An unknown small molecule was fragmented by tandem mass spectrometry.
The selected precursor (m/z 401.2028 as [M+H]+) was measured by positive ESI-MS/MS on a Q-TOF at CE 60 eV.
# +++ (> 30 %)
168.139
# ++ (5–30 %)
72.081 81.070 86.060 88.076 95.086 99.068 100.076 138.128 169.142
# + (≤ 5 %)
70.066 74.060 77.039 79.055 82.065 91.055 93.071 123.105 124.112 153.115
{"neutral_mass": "400.1933", "precursor_ion": "C21H29N4O2S+", "fragments": "168.139 C10H18NO+, 138.128 C9H16N+, 100.076 C5H10NO+, 95.086 C7H11+, 88.076 C4H10NO+, 86.060 C4H8NO+, 81.070 C6H9+, 72.081 C4H10N+", "formula": "C21H28N4O2S", "rdbe": "10", "groups": "amide, tertiary amine, benzene ring", "smiles": "Cc1ccc(CNC(=O)c2nnc(CN3CCOCC4(CCCC4)C3)s2)cc1"}
